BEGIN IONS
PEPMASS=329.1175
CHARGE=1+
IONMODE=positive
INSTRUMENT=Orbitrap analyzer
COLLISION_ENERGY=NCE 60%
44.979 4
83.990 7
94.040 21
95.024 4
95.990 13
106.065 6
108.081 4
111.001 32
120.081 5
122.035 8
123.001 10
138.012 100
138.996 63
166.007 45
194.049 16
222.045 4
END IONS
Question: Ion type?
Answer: [M+H]+
Question: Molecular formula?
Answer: C15H16N6OS
Question: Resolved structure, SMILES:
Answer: c1ccccc1N(C)C(=O)CSc1ncnc2c1nnn2CC
